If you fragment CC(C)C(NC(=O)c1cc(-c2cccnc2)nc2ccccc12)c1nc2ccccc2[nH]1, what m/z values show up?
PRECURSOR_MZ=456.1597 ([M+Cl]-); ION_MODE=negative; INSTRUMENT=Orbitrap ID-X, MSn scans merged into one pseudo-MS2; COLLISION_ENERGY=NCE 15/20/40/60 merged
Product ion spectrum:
41.9982	98	CNO-
117.0452	14	C7H5N2-
130.0531	5	C8H6N2-
131.0609	6	C8H7N2-
144.0559	10	C8H6N3-
171.0919	54	C11H11N2-
186.1028	8	C11H12N3-
189.1025	3
204.0682	3	C14H8N2-
205.0759	13	C14H9N2-
214.0976	6	C12H12N3O-
248.0817	15	C15H10N3O-
420.1810	100	C26H22N5O-
